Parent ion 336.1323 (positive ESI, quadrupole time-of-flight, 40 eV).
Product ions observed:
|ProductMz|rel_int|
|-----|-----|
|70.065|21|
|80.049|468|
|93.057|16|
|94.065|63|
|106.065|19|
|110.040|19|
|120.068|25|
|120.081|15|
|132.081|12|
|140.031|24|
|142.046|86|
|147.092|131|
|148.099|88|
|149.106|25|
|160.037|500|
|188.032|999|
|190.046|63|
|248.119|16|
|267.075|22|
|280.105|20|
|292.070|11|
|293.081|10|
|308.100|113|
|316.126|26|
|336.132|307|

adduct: [M+H]+
formula: C17H16F3N3O
smiles: n1ccc(C2CCCN2C(=O)c2ccc(C(F)(F)F)nc2C)cc1
